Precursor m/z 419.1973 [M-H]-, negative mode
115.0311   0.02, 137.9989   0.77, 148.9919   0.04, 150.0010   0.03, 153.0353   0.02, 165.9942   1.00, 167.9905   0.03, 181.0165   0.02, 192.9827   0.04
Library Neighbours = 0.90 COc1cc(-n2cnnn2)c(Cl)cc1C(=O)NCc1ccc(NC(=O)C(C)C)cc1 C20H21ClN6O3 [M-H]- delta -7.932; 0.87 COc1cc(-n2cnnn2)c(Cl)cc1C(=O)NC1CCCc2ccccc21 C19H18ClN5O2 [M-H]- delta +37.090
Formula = C20H29ClN6O2
Smiles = COc1cc(-n2cnnn2)c(Cl)cc1C(=O)NCC(C(C)C)N1CCC(C)CC1
Instrument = Bruker timsTOF Pro 2
Collision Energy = 60 eV
Ccs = 207.7
